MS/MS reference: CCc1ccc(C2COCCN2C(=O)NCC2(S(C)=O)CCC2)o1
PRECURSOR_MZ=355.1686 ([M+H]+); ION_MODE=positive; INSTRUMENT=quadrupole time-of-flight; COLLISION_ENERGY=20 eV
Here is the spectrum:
{291.171, 0.04} <C16H23N2O3+>
{217.101, 1.00}
{182.118, 0.80} <C10H16NO2+>
{174.059, 0.18} <C7H12NO2S+>
{153.103, 0.69} <C8H13N2O+>
{148.079, 0.13} <C6H14NOS+>
{139.076, 0.04} <C8H11O2+>
{123.082, 0.03} <C8H11O+>
{121.065, 0.10} <C8H9O+>
{86.061, 0.31} <C4H8NO+>
{84.082, 0.02} <C5H10N+>
{72.045, 0.08} <C3H6NO+>
